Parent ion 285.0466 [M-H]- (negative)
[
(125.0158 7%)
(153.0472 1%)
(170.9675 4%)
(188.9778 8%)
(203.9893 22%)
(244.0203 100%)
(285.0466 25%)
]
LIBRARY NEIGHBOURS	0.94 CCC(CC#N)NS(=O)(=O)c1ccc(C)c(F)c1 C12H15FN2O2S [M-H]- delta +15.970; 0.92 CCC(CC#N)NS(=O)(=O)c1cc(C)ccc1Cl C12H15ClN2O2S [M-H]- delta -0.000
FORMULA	C12H15ClN2O2S
PRECURSOR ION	C12H14ClN2O2S-
FRAGMENTS	244.0203 C10H11ClNO2S-, 203.9893 C7H7ClNO2S-, 188.9778 C7H6ClO2S-, 170.9675 C7H4ClOS-, 125.0158 C7H6Cl-
SMILES	CCC(CC#N)NS(=O)(=O)c1ccc(Cl)cc1C
INSTRUMENT	Bruker timsTOF Pro 2
COLLISION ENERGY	stepped 20/40/60 eV
CCS	159.2
